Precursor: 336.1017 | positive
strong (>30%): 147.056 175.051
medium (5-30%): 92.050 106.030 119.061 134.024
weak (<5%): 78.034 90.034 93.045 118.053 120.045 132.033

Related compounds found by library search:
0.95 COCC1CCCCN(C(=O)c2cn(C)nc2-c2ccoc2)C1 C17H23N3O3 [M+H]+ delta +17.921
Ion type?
[M+H]+
Which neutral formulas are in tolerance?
C15H17N3O4S (+1.3 ppm), C18H14ClN5 (+1.9 ppm), C12H16ClF2N5O2 (-4.9 ppm), C9H20Cl2FN5O3 (+5.1 ppm), C8H20ClFN5O4P (+5.6 ppm); 75 CHNOPSFCl formulas within 10 ppm
Neutral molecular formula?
C15H17N3O4S
What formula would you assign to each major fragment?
175.051 C9H7N2O2+; 147.056 C8H7N2O+; 119.061 C7H7N2+
Write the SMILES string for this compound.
Cn1cc(C(=O)N2CC3CS(=O)(=O)CC3C2)c(-c2ccoc2)n1
Which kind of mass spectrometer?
Bruker timsTOF Pro 2
Collision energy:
60 eV
CCS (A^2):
174.6
